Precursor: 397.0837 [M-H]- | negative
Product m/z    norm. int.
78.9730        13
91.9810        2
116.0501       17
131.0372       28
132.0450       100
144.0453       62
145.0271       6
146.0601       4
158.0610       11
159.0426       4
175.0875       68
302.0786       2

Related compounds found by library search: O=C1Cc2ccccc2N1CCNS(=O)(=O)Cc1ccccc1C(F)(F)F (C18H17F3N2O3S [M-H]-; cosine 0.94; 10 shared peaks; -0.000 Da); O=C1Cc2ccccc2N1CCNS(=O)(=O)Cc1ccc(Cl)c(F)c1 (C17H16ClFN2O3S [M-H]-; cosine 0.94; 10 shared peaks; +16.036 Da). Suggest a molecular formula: C18H17F3N2O3S. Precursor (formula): C18H16F3N2O3S-. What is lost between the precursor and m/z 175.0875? C8H5F3O2S. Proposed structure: O=C1Cc2ccccc2N1CCNS(=O)(=O)Cc1cccc(C(F)(F)F)c1. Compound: N-[2-(2-oxo-2,3-dihydro-1H-indol-1-yl)ethyl]-1-[3-(trifluoromethyl)phenyl]methanesulfonamide. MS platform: Bruker timsTOF Pro 2. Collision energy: 60 eV. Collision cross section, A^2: 178.3.
